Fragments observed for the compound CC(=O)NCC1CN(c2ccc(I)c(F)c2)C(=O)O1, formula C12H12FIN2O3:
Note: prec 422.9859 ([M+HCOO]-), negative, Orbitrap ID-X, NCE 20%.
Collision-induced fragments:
{"peaks": [[332.9904,1.00,"C11H11FIN2O-"],[44.9976,0.97,"CHO2-"],[107.0166,0.13]]}
